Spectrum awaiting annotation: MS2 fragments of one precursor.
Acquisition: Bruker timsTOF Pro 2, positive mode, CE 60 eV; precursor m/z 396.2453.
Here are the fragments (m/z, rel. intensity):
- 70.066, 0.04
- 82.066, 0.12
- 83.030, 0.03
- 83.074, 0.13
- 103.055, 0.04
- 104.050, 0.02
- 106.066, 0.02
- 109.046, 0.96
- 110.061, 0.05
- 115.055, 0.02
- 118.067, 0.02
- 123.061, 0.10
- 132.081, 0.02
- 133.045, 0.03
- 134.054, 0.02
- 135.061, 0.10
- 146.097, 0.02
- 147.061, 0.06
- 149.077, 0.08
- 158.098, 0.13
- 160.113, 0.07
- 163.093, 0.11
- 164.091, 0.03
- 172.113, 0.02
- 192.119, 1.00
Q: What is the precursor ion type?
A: [M+H]+
Q: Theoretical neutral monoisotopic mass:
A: 395.2373
Q: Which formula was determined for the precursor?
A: C24H31FN3O+
Q: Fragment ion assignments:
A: 192.119 C12H15FN+; 109.046 C7H6F+; 83.074 C5H9N+
Q: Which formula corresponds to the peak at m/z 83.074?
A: C5H9N+
Q: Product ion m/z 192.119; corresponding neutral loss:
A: C12H16N2O
Q: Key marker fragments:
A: 109.046 = fluorobenzyl, 70.066 = pyrrolinium (proline/pyrrolidine immonium)
Q: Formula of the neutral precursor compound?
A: C24H30FN3O
Q: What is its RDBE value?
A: 11
Q: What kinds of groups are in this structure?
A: amide, tertiary amine, aniline nitrogen, benzene ring, pyrrolidine, aryl fluoride
Q: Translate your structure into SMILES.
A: O=C(CN1CCCC1Cc1cccc(F)c1)NCC1CCN(c2ccccc2)C1
Q: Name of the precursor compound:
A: 2-{2-[(3-fluorophenyl)methyl]pyrrolidin-1-yl}-N-[(1-phenylpyrrolidin-3-yl)methyl]acetamide
